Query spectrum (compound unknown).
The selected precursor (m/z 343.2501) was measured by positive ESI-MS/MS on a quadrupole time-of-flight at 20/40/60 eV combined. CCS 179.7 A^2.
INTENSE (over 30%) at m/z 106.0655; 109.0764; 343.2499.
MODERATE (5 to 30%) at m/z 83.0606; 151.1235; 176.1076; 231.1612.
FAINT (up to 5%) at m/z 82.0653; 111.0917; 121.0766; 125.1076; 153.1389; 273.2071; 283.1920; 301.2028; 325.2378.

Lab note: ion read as [M+H]+, so M = 343.2501 - 1.0073 = 342.2428 Da.
We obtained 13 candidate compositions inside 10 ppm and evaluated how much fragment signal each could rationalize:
C17H31FN4O2 -0.8 ppm, 86%
C18H35N2O2P -2.3 ppm, 91%
C20H30N4O +2.5 ppm, 100%
C13H27FN10 +7.0 ppm, 93%
A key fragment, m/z 325.2378, matches C20H29N4+ derived from C20H30N4O and has no counterpart in C13H27FN10.
Best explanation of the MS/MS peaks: C20H30N4O (+2.5 ppm, RDBE 8).
Taking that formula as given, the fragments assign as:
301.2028 C17H25N4O+, loss of propene (C3H6)
283.1920 C17H23N4+, loss of C3H8O
273.2071 C16H25N4+, loss of C4H6O
231.1612 C13H19N4+, loss of C7H12O
176.1076 C11H14NO+, loss of C9H17N3
151.1235 C9H15N2+, loss of C11H16N2O
109.0764 C6H9N2+, loss of C14H22N2O
106.0655 C7H8N+, loss of C13H23N3O
83.0606 C4H7N2+, loss of C16H24N2O
The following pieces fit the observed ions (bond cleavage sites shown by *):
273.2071 *Nc1ccc(CNC(C)c2cnn(C(C)C)c2C)cc1
231.1612 *Nc1ccc(CNC(C)c2cnn(*)c2C)cc1
176.1076 *Cc1ccc(NC(=O)CCC)cc1
151.1235 *C(C)c1cnn(C(C)C)c1C
Annotation: CCCC(=O)Nc1ccc(CNC(C)c2cnn(C(C)C)c2C)cc1, C20H30N4O
